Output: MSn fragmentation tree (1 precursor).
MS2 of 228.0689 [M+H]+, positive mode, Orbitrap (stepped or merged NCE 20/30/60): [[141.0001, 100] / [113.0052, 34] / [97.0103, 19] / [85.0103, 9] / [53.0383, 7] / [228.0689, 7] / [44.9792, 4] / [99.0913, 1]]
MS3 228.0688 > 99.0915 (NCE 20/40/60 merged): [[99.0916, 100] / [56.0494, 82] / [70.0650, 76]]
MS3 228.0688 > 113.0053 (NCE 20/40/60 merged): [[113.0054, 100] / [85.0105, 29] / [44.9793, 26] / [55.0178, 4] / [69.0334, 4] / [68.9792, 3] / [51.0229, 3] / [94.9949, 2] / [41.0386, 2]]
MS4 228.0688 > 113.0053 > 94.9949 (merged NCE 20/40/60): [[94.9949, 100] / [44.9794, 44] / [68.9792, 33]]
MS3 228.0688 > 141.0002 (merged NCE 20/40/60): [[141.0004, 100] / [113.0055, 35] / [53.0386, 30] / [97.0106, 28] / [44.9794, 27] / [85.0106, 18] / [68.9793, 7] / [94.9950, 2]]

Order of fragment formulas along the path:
C10H14NO3S+ -(C5H9NO2)-> C5H5OS+ -(H2O)-> C5H3S+
C10H14NO3S+ -(C4H9NO)-> C6H5O2S+
formula: C10H13NO3S
smiles: O=C(O)c1ccc(CN2CCOCC2)s1
